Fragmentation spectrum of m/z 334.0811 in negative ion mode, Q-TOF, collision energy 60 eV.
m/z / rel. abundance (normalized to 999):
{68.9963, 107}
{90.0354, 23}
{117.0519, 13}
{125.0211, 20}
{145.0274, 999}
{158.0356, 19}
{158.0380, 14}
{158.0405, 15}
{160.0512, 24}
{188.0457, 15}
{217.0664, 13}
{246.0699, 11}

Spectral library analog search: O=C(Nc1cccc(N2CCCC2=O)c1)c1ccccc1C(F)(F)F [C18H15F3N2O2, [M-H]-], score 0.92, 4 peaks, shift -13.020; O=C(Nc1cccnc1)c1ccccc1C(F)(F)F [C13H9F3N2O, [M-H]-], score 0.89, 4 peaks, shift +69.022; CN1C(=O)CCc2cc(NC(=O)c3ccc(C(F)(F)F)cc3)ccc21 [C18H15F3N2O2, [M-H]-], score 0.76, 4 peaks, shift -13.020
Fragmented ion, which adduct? [M-H]-
Calc. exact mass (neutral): 335.0882
Candidate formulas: C16H12F3N3O2 (+0.6 ppm), C11H24ClFNO3PS (-1.0 ppm), C9H12F3N9S (-1.4 ppm), C11H15F2N5O3S (+6.0 ppm); 81 CHNOPSFCl formulas within 10 ppm
Predicted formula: C16H12F3N3O2
What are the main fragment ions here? 145.0274 C7H4F3-; 68.9963 CF3-
Give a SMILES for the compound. Cc1oc2ncnc(NC(=O)c3ccccc3C(F)(F)F)c2c1C
